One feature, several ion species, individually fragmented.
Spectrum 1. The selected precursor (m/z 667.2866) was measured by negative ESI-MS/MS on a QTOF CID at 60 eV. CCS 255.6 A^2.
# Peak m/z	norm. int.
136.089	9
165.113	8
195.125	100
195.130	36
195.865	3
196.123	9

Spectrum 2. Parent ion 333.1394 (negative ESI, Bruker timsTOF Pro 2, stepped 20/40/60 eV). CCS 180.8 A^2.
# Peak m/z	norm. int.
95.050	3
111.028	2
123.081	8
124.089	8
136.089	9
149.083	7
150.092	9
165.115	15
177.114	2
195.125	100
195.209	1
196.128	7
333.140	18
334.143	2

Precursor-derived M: 334.1469 from 667.2866 as [2M-H]-, 334.1467 from 333.1394 as [M-H]-.
Composition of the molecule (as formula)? C16H22N4O2S
Which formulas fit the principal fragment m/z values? from the [M-H]- precursor, 195.125 C9H15N4O-; 165.115 C8H13N4-; 149.083 C7H9N4-; 136.089 C7H10N3-; 124.089 C6H10N3-
Suggested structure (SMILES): CCCc1n[nH]c(C2CN(C(=O)CCc3ccsc3)CCO2)n1
